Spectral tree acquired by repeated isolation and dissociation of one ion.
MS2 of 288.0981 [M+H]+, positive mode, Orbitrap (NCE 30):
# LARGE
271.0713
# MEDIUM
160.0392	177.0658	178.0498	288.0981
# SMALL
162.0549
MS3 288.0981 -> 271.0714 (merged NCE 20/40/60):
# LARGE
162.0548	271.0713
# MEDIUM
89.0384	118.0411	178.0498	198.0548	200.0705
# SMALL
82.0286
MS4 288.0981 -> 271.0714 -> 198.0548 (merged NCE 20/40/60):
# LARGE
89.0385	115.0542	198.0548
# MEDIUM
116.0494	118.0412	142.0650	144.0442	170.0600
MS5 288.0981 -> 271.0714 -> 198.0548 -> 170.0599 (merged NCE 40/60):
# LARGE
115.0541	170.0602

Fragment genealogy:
C14H14N3O4+ -(H3N)-> C14H11N2O4+ -(C2H3NO2)-> C12H8NO2+ -(CO)-> C11H8NO+
FORMULA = C14H13N3O4
SMILES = C1(=O)c2c(CN)cccc2C(=O)N1C1CCC(=O)NC1=O
